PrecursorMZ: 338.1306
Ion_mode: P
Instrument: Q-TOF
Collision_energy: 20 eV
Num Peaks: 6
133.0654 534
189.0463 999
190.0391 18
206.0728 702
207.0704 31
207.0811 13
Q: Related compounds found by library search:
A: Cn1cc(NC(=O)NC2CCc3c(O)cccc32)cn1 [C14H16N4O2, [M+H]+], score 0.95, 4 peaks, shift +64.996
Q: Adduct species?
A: [M+H]+
Q: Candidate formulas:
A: C21H20ClNO (-0.1 ppm), C19H16FN3O2 (+2.0 ppm), C11H23ClF3N3OS (+9.1 ppm); 62 CHNOPSFCl formulas within 10 ppm
Q: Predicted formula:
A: C19H16FN3O2
Q: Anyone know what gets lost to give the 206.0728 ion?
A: C9H8O
Q: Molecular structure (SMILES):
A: O=C(NC1c2ccccc2CC1O)c1ccn(-c2ccc(F)cc2)n1
Q: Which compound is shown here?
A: 1-(4-fluorophenyl)-N-(2-hydroxy-2,3-dihydro-1H-inden-1-yl)-1H-pyrazole-3-carboxamide
